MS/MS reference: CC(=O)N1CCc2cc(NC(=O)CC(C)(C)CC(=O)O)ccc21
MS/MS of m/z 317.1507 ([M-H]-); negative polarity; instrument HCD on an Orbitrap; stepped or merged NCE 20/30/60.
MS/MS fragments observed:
strong (>30%): 273.1596 [C16H21N2O2-] 175.0864 [C10H11N2O-] 317.1489 [C17H21N2O4-]
medium (5-30%): 229.1326 159.0551 [C9H7N2O-] 230.1405 97.0653 [C6H9O-] 131.0603 [C8H7N2-] 132.0682 [C8H8N2-] 141.0550 [C7H9O3-]
weak (<5%): 173.0708 [C10H9N2O-] 215.0809 [C12H11N2O2-] 41.0027 [C2HO-]
